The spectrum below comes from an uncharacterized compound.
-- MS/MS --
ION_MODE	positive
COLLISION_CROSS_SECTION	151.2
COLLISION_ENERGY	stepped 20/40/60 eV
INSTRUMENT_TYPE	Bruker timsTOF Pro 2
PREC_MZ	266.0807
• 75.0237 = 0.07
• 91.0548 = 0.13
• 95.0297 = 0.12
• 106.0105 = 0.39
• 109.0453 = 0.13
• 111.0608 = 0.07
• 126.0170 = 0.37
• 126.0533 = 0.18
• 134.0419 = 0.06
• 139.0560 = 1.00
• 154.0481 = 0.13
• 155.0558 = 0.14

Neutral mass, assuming [M+H]+: 266.0807 - 1.0073 = 265.0734 Da.
Mass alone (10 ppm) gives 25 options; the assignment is C11H11F4NO2, error +3.1 ppm, RDBE 5.
Identify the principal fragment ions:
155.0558 C5H8F3NO+, loss of C6H4FO
154.0481 C5H7F3NO+, loss of C6H5FO
134.0419 C5H6F2NO+, loss of C6H6F2O
126.0533 C4H7F3N+, loss of C7H5FO2
126.0170 C3H3F3NO+, loss of C8H9FO
111.0608 C7H8F+, loss of C4H4F3NO2
109.0453 C7H6F+, loss of C4H6F3NO2; fluorobenzyl
106.0105 C3H2F2NO+, loss of C8H10F2O
95.0297 C6H4F+, loss of C5H8F3NO2
Candidate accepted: CC(Oc1ccccc1F)C(=O)NCC(F)(F)F, C11H11F4NO2.
